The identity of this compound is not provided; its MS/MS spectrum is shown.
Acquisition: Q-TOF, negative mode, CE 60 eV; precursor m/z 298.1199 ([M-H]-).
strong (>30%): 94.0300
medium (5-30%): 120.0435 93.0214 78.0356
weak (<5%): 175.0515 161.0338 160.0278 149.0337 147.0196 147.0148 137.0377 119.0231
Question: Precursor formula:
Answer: C16H16N3O3-
Question: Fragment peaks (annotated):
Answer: 94.0300 C5H4NO-; 93.0214 C5H3NO-; 78.0356 C5H4N-
Question: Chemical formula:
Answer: C16H17N3O3
Question: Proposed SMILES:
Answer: O=C(NC1CCCOC1c1ccncc1)c1cncc(O)c1
